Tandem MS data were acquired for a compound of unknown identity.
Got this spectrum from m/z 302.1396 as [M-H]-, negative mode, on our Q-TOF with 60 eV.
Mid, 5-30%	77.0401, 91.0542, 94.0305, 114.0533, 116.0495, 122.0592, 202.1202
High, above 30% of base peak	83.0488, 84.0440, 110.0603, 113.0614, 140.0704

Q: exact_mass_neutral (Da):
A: 303.1471
Q: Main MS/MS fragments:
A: 140.0704 C7H10NO2-, 122.0592 C7H8NO-, 113.0614 C6H9O2-, 110.0603 C6H8NO-, 94.0305 C5H4NO-, 91.0542 C7H7-, 84.0440 C4H6NO-, 83.0488 C5H7O-
Q: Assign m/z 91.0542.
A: C7H7-
Q: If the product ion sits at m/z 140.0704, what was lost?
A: C10H10O2
Q: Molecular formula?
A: C17H21NO4
Q: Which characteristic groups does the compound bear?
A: carboxylic acid, amide, benzene ring, piperidine
Q: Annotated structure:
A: O=C(O)c1ccccc1C1CCN(C(=O)C2CCCO2)CC1
